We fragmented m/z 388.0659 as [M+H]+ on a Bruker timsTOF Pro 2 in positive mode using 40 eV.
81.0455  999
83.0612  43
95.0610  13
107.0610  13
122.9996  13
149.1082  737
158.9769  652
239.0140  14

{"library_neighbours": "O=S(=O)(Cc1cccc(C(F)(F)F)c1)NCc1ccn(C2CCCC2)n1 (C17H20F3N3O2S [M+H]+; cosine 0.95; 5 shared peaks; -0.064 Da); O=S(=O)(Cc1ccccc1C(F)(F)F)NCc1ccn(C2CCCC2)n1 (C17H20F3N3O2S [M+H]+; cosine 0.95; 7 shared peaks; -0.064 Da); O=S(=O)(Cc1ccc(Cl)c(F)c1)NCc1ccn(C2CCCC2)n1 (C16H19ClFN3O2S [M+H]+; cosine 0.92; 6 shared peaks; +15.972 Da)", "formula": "C16H19Cl2N3O2S", "smiles": "c1(Cl)cccc(Cl)c1CS(=O)(=O)NCc1ccn(C2CCCC2)n1"}
